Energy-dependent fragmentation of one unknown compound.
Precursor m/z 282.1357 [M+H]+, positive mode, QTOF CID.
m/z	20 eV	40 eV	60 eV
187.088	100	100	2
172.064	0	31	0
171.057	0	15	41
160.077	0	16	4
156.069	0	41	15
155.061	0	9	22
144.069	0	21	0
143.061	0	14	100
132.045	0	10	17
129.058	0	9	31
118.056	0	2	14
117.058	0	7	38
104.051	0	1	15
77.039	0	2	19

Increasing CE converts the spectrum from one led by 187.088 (C11H11N2O+) to one led by 143.061 (C9H7N2+).
Q: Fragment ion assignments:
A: 187.088 C11H11N2O+; 172.064 C8H6N5+; 171.057 C10H7N2O+; 156.069 C10H8N2+; 155.061 C10H7N2+; 144.069 C9H8N2+; 143.061 C9H7N2+; 77.039 C6H5+
Q: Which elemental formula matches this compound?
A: C15H15N5O
Q: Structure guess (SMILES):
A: COc1ccc(-n2ccc(CNc3cnccn3)n2)cc1
